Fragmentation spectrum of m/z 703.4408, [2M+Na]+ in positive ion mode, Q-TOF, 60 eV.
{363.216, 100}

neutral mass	340.2263
formula	C20H28N4O
